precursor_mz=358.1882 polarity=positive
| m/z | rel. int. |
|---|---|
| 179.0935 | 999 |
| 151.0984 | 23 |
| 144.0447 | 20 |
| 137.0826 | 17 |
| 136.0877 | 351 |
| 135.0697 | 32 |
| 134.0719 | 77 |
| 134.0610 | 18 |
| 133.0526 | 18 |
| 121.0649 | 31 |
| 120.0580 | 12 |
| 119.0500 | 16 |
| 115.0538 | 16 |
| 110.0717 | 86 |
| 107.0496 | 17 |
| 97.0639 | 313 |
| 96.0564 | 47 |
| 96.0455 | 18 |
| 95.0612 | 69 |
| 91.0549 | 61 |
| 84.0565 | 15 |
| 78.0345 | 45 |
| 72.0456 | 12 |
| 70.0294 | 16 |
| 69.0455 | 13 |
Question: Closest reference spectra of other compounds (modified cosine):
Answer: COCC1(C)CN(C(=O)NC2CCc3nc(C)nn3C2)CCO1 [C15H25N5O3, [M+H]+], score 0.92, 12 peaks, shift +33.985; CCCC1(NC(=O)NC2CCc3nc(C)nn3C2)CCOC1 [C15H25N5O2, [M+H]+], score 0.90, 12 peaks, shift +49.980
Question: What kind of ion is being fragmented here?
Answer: [M+H]+
Question: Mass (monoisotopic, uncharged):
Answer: 357.1801
Question: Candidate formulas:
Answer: C12H29Cl2N7O (-0.4 ppm), C15H30ClF2N3S (-2.2 ppm), C18H23N5O3 (+2.3 ppm), C13H24ClN9O (+4.7 ppm), C12H28ClN5O5 (+8.5 ppm); 44 CHNOPSFCl formulas within 10 ppm
Question: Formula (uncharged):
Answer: C18H23N5O3
Question: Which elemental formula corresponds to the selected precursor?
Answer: C18H24N5O3+
Question: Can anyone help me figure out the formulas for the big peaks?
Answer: 179.0935 C8H11N4O+, 136.0877 C7H10N3+, 97.0639 C6H9O+
Question: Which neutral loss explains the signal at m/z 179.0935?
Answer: C10H13NO2
Question: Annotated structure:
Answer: Cc1nc2n(n1)CC(NC(=O)N1CCOC(c3cccc(O)c3)C1)CC2
Question: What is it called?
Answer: 2-(3-hydroxyphenyl)-N-{2-methyl-5H,6H,7H,8H-[1,2,4]triazolo[1,5-a]pyridin-6-yl}morpholine-4-carboxamide
Question: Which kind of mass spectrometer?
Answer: Bruker timsTOF Pro 2
Question: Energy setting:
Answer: 60 eV
Question: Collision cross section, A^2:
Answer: 183.6
